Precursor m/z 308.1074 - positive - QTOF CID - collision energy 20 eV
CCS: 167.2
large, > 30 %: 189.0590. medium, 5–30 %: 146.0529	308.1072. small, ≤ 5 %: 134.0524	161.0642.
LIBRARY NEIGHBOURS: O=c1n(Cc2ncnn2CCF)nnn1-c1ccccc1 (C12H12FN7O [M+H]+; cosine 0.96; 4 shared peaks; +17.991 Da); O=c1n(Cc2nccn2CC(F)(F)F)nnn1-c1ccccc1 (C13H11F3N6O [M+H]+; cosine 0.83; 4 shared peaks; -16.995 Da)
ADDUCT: [M+H]+
CANDIDATE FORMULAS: C22H13NO (+1.3 ppm), C13H22ClNO3S (-2.5 ppm), C12H11F2N7O (+2.6 ppm), C9H21ClF2N3O2P (-8.7 ppm); 49 CHNOPSFCl formulas within 10 ppm
FORMULA: C12H11F2N7O
RDBE: 10
SMILES: O=c1n(Cc2ncnn2CC(F)F)nnn1-c1ccccc1
